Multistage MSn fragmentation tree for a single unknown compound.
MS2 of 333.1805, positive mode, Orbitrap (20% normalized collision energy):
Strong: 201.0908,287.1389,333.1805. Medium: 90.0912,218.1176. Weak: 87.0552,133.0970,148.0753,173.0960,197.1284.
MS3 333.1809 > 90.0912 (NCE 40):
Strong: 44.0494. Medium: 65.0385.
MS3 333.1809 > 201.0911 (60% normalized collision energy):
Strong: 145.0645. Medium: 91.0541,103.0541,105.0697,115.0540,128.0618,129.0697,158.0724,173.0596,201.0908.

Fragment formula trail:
C18H25N2O4+ -(C14H13NO3)-> C4H12NO+
C18H25N2O4+ -(C5H12N2O2)-> C13H13O2+
Anyone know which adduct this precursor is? [M+H]+
Q: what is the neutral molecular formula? C18H24N2O4
Molecular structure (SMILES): CCOCCN1C(=O)NC2c3cc(C)ccc3OC13CCCOC23
